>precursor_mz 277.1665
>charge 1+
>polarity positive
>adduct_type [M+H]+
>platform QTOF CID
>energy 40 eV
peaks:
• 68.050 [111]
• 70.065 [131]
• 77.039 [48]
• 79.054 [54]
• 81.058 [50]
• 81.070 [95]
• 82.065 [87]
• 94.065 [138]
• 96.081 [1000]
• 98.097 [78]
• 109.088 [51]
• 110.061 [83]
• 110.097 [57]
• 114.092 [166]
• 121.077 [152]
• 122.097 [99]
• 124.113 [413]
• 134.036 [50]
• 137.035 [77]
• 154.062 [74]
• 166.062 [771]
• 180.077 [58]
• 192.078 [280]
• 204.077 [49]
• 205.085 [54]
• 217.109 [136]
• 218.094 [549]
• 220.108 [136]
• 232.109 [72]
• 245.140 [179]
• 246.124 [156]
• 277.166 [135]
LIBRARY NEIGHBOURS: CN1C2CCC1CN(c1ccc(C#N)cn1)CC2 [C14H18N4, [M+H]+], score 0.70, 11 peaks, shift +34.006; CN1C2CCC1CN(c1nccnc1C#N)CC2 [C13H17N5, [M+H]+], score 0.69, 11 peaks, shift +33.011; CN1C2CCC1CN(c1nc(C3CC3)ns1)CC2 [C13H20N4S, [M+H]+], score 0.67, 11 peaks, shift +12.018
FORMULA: C14H20N4O2
PRECURSOR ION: C14H21N4O2+
FRAGMENTS: 218.094 C11H12N3O2+, 192.078 C9H10N3O2+, 166.062 C7H8N3O2+, 124.113 C8H14N+, 96.081 C6H10N+
SMILES: COC(=O)c1cnc(N2CCC3CCN(C)CC32)nc1
